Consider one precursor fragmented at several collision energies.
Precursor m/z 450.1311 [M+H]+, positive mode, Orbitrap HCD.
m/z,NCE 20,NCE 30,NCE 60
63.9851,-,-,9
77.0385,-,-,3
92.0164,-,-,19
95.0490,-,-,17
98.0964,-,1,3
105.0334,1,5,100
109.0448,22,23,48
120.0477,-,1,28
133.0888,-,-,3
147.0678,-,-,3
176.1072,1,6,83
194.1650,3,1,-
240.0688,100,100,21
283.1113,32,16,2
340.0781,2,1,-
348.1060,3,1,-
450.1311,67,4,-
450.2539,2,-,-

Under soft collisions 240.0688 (C11H14NO3S+) leads; under hard collisions 105.0334 (C7H5O+) leads.
{"fragments": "283.1113 C13H19N2O3S+; 240.0688 C11H14NO3S+; 120.0477 C4H10NOS+; 109.0448 C7H6F+; 105.0334 C7H5O+; 92.0164 C2H6NOS+", "formula": "C21H24FN3O3S2", "smiles": "CCN(CC)S(=O)(=O)c1ccc(C(=O)N2CCN=C2SCc2cccc(F)c2)cc1"}
